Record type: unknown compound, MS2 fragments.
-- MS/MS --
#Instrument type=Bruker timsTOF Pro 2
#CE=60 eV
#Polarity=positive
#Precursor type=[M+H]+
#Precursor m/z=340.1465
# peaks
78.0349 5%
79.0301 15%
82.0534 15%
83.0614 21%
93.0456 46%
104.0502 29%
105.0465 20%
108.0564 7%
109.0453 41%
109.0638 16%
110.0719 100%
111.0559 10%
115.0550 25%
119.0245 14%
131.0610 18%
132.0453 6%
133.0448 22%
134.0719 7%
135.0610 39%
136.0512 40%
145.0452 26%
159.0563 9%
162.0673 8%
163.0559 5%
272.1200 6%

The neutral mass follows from [M+H]+ as 340.1465 - 1.0073 = 339.1392 Da.
Accurate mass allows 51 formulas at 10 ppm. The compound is C19H18FN3O2 (+2.7 ppm, 12 rings plus double bonds).
Assign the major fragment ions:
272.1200 C15H15FN3O+, loss of C4H4O
163.0559 C10H8FO+, loss of C9H11N3O
145.0452 C10H6F+, loss of C9H13N3O2
135.0610 C9H8F+, loss of C10H11N3O2
133.0448 C9H6F+, loss of C10H13N3O2
119.0245 C6H3N2O+, loss of C13H16FNO
109.0453 C7H6F+, loss of C12H13N3O2; fluorobenzyl
Pieces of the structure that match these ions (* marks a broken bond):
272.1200 *Nc1ccc(NC(=O)C2CC2c2cccc(F)c2)cn1
163.0559 *C(=O)C1CC1c1cccc(F)c1
135.0610 *C1CC1c1cccc(F)c1
133.0448 *C1CC1c1cccc(F)c1
What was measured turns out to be O=C(Nc1ccc(NC(=O)C2CC2c2cccc(F)c2)cn1)C1CC1, i.e. C19H18FN3O2.
